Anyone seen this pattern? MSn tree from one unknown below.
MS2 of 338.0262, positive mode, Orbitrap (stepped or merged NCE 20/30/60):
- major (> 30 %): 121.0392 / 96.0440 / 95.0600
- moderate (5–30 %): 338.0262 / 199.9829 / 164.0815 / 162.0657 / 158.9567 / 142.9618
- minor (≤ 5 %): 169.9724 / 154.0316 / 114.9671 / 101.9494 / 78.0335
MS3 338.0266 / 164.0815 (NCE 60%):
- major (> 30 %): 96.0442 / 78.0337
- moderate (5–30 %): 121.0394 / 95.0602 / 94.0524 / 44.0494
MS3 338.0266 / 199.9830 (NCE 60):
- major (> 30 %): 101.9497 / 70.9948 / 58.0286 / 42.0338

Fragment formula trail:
C13H12N3O4S2+, minus C5H2O3S2 gives C8H10N3O+
C13H12N3O4S2+, minus C6H6N2O2 gives C7H6NO2S2+
{"adduct": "[M+H]+", "formula": "C13H11N3O4S2", "name": "tenoxicam", "smiles": "CN1C(C(=O)Nc2ccccn2)=C(O)c2sccc2S1(=O)=O"}
